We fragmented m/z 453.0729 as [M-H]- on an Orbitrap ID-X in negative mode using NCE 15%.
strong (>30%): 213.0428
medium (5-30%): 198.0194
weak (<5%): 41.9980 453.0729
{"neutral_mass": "454.0811", "candidate_formulas": "C19H20Cl2N4O5 (-2.0 ppm), C18H23Cl2F2N2O3P (+2.3 ppm), C17H18F4N2O6S (-4.4 ppm); 199 CHNOPSFCl formulas within 5 ppm", "formula": "C19H20Cl2N4O5", "diagnostic_ions": "41.9980 = cyanate", "smiles": "N(=Cc1cc(Cl)c(OC)c(OC)c1)NC(=O)NN=Cc1cc(Cl)c(OC)c(OC)c1"}
